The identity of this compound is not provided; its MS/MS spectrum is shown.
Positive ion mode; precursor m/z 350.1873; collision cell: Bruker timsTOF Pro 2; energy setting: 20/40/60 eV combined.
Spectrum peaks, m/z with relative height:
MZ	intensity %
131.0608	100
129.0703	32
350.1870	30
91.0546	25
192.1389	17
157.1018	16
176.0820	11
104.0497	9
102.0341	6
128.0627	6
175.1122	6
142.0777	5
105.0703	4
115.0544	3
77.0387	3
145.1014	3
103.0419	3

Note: [M+H]+ assumed; M = 350.1873 - 1.0073 = 349.1800 Da.
Of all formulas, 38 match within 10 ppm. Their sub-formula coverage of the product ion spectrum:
C18H24FN3O3 -0.4 ppm, 100%
C21H23N3O2 +2.9 ppm, 100%
C16H24ClN7 +5.3 ppm, 96%
C18H27N3O2S -6.8 ppm, 100%
C14H20FN9O +7.3 ppm, 100%
Parsimony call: C21H23N3O2 (+2.9 ppm, RDBE 12) beats C18H24FN3O3, which covers the fragments equally but needs more heteroatom kinds.
Assign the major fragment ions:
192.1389 C12H18NO+, loss of C9H6N2O
157.1018 C12H13+, loss of C9H11N3O2
131.0608 C8H7N2+, loss of C13H17NO2
129.0703 C10H9+, loss of C11H15N3O2
91.0546 C7H7+, loss of C14H17N3O2
Hit: 2-[(4-cyanophenyl)amino]-N-[(4-phenyloxan-4-yl)methyl]acetamide, C21H23N3O2, N#Cc1ccc(NCC(=O)NCC2(c3ccccc3)CCOCC2)cc1
